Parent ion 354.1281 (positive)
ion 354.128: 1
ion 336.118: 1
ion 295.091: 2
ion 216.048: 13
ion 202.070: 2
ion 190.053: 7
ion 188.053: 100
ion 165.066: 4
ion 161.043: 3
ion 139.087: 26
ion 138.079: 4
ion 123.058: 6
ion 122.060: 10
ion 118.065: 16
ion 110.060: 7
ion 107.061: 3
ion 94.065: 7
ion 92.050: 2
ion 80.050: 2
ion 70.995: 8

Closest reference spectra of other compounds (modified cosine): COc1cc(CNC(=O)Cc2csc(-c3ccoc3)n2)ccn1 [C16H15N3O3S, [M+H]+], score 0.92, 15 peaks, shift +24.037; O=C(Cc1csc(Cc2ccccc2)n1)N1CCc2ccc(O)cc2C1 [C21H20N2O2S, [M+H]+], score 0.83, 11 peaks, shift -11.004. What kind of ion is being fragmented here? [M+H]+. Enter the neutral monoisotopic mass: 353.1198. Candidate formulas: C19H19N3O2S (+2.9 ppm), C14H17F2N7S (-7.4 ppm), C15H23Cl2F2N3 (-8.2 ppm), C11H17F6N3O3 (+9.7 ppm), C16H21Cl2N5 (+9.7 ppm); 81 CHNOPSFCl formulas within 10 ppm. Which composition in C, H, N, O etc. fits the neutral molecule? C19H19N3O2S. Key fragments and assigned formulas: 216.048 C12H10NOS+; 188.053 C11H10NS+; 139.087 C7H11N2O+; 122.060 C7H8NO+; 110.060 C6H8NO+. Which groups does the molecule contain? amide; methoxy; benzene ring; pyridine; thiazole. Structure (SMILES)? COc1cc(CNC(=O)Cc2csc(-c3ccc(C)cc3)n2)ccn1. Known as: N-[(2-methoxypyridin-4-yl)methyl]-2-[2-(4-methylphenyl)-1,3-thiazol-4-yl]acetamide. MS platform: Bruker timsTOF Pro 2. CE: 40 eV. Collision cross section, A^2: 192.0.
